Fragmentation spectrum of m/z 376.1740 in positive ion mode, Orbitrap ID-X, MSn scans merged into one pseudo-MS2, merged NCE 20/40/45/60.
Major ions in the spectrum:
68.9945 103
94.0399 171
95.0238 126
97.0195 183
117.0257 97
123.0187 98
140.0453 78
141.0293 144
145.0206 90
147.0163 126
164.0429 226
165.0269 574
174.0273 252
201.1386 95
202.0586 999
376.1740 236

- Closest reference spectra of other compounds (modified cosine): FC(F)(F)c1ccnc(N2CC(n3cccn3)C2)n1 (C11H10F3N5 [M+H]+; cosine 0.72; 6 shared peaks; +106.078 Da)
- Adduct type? [M+H]+
- Chemical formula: C19H20F3N5
- Which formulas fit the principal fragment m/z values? 202.0586 C8H7F3N3+, 201.1386 C13H17N2+, 174.0273 C6H3F3N3+, 164.0429 C5H5F3N3+, 147.0163 C5H2F3N2+, 94.0399 C4H4N3+, 68.9945 CF3+
- Substructures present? benzene ring; imidazole; pyrimidine; trifluoromethyl
- Suggested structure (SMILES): CC(C)(C)c1nc2ccccc2n1C1CN(c2nccc(C(F)(F)F)n2)C1
